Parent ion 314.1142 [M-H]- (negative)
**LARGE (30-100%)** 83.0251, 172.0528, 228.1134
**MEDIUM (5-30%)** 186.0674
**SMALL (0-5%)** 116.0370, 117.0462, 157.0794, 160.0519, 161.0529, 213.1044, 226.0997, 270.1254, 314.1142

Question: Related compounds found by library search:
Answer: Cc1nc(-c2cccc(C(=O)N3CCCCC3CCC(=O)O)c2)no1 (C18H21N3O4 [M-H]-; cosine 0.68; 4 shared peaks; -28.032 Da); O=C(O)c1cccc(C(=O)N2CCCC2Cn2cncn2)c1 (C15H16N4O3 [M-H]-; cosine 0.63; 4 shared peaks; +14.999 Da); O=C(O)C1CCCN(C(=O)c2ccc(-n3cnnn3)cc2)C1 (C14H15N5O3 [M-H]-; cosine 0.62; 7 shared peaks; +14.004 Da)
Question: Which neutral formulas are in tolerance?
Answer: C16H17N3O4 (-1.4 ppm), C15H20F2NO2P (+4.8 ppm), C13H27Cl2NOS (+7.7 ppm), C14H22FN3S2 (-7.7 ppm), C12H27ClNO2PS (+8.3 ppm); 44 CHNOPSFCl formulas within 10 ppm
Question: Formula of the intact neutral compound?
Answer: C16H17N3O4
Question: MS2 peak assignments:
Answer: 228.1134 C13H14N3O-; 172.0528 C9H6N3O-; 83.0251 C3H3N2O-
Question: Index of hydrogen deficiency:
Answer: 10
Question: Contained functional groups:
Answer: carboxylic acid, amide, benzene ring, piperidine
Question: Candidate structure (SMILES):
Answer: Cc1nc(-c2cccc(C(=O)N3CCCC(C(=O)O)C3)c2)no1
Question: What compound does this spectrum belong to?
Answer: 1-[3-(5-methyl-1,2,4-oxadiazol-3-yl)benzoyl]piperidine-3-carboxylic acid
Question: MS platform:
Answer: Bruker timsTOF Pro 2
Question: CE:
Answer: 40 eV
Question: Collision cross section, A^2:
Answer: 186.7
